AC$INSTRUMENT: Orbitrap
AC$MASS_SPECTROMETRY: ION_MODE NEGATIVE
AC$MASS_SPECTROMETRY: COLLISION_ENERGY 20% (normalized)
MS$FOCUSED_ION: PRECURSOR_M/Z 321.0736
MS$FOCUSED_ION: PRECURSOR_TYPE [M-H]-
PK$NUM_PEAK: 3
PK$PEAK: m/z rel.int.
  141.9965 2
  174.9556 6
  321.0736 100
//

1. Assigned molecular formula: C15H18N2O2S2
2. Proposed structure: O=S(=O)(NCC1(c2ccsc2)CCCC1)c1cccnc1
